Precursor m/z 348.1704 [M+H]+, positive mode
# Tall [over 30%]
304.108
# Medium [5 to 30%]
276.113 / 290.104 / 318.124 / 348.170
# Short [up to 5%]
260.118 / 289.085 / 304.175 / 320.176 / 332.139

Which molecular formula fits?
C21H21N3O2
Which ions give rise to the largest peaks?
318.124 C19H16N3O2+; 304.108 C18H14N3O2+; 289.085 C17H11N3O2+; 276.113 C17H14N3O+; 260.118 C17H14N3+
Calculate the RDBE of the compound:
13
Connectivity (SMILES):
CCN(CC)c1ccc2cc(-c3nc4ccccc4n3C)c(=O)oc2c1
Name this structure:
Coumarin 30
Instrument:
Orbitrap ID-X
CE:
NCE 60%
